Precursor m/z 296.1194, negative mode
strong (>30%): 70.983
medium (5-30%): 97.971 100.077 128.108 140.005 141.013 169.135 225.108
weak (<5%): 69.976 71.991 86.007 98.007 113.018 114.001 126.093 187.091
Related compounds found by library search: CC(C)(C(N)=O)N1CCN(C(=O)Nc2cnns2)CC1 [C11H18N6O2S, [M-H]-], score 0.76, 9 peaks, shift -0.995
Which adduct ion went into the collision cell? [M-H]-
Q: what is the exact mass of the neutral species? 297.1259
Formula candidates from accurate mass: C9H20FN5O3S (-1.4 ppm), C12H25ClNO3P (+2.1 ppm), C12H19N5O2S (+2.5 ppm), C11H21ClFN3O3 (+3.8 ppm), C12H16FN5O3 (+10.0 ppm); 27 CHNOPSFCl formulas within 10 ppm
Which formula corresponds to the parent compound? C12H19N5O2S
Give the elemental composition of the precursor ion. C12H18N5O2S-
Fragmentation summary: 169.135 C9H17N2O-; 128.108 C7H14NO-; 100.077 C5H10NO-
Name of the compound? 4-(2,2-dimethylpropanoyl)-N-(1,2,3-thiadiazol-5-yl)piperazine-1-carboxamide
Structure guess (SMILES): CC(C)(C)C(=O)N1CCN(C(=O)Nc2cnns2)CC1
Instrument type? Bruker timsTOF Pro 2
Collision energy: 40 eV
Collision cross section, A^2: 175.1
